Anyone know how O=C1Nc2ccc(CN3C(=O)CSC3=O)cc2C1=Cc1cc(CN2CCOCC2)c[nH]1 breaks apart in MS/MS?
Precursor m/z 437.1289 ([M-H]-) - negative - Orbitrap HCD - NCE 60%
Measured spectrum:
m/z 233.0714[1.000]; 115.9807[0.431] = C3H2NO2S-; 234.0792[0.363]; 320.1395[0.128] = C19H18N3O2-; 41.9981[0.075] = CNO-; 235.0870[0.057]
